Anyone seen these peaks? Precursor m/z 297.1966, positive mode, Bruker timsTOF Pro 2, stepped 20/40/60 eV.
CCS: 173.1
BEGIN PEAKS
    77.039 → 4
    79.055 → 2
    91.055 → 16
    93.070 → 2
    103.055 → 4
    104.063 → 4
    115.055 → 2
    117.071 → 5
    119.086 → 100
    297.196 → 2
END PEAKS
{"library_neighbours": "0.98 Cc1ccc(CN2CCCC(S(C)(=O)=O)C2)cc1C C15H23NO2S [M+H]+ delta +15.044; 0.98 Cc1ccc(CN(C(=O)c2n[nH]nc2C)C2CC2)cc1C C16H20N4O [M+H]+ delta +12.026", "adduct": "[M+H]+", "formula": "C19H24N2O", "fragments": "119.086 C9H11+; 117.071 C9H9+; 91.055 C7H7+", "rdbe": "9", "groups": "amide; secondary amine; benzene ring", "smiles": "CC(=O)Nc1ccc(CCNCc2c(C)cccc2C)cc1"}
